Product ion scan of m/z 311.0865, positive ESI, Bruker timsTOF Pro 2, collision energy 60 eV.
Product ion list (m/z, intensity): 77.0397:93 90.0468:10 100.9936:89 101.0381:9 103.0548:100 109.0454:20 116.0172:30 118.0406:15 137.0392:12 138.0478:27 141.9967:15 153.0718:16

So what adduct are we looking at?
[M+H]+
Neutral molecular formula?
C14H15FN2O3S
Deduced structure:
COc1cc(C(=O)NC(C)c2c(F)cccc2OC)sn1
